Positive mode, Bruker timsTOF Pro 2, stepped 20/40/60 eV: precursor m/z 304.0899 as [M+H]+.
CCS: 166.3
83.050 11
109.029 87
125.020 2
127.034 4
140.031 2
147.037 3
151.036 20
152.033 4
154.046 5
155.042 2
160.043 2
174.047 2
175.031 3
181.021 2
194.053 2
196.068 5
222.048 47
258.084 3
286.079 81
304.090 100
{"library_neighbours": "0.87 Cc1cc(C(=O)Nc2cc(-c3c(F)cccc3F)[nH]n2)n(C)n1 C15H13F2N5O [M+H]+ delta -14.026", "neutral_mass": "303.0819", "formula": "C15H11F2N3O2", "fragments": "286.079 C15H10F2N3O+, 222.048 C10H6F2N3O+, 109.029 C6H5O2+", "groups": "amide; benzene ring; furan; pyrazole; aryl fluoride", "smiles": "Cc1occc1C(=O)Nc1cc(-c2c(F)cccc2F)[nH]n1"}
